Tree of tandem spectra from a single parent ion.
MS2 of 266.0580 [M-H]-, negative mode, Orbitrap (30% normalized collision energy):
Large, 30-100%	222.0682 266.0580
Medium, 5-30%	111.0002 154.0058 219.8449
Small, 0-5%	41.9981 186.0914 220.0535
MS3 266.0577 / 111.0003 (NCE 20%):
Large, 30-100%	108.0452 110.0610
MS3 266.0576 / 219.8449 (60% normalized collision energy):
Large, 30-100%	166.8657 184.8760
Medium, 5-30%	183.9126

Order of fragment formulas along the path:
C13H13ClNO3-, minus C7H9NO3 gives C6H4Cl-
FORMULA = C13H14ClNO3
SMILES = O=C(O)C1CCN(C(=O)c2ccc(Cl)cc2)CC1
